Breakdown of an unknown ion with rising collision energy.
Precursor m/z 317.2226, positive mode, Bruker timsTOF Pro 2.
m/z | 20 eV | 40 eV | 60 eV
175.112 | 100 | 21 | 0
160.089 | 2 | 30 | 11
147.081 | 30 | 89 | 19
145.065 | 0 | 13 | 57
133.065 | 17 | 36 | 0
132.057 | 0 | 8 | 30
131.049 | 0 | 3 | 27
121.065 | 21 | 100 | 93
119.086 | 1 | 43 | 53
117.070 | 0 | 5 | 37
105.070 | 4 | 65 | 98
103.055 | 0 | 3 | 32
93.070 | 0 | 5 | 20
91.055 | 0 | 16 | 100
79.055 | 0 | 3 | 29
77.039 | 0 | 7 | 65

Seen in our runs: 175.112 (C12H15O+) tops the low-energy scan, 91.055 (C7H7+) tops the high-energy scan.
How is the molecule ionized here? [M+H]+. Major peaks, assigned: 175.112 C12H15O+, 160.089 C11H12O+, 147.081 C10H11O+, 145.065 C10H9O+, 133.065 C9H9O+, 132.057 C9H8O+, 131.049 C9H7O+, 121.065 C8H9O+. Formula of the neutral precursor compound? C19H28N2O2. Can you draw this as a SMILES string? CC(=O)N1CCC(NCc2ccc(C)cc2OCC2CC2)CC1.
